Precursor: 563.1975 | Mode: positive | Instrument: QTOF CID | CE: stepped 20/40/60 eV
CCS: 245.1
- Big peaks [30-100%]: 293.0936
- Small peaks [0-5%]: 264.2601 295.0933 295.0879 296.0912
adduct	[2M+Na]+
neutral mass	270.1038
formula	C12H18N2O3S
